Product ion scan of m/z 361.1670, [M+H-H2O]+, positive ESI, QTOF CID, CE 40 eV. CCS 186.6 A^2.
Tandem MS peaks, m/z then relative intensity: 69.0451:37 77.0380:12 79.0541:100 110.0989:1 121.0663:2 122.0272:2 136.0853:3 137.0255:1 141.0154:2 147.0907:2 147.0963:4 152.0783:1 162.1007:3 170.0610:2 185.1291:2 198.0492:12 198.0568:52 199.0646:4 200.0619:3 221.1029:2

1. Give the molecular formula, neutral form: C21H22N4O3
2. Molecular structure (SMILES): O=C(NC1CC(Cn2cccn2)CC1O)c1ccncc1Oc1ccccc1
